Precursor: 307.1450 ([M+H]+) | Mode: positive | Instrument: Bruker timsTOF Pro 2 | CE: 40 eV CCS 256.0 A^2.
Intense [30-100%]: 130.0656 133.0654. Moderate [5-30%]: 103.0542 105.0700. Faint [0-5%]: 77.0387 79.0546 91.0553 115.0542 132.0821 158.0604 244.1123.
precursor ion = C19H19N2O2+
diagnostic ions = 130.0656 = indolylmethyl (quinolinium); 91.0553 = benzyl/tropylium
formula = C19H18N2O2
rdbe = 12
groups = amide; alcohol; benzene ring; indole
smiles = O=C(Cc1c[nH]c2ccccc12)NC1c2ccccc2CC1O
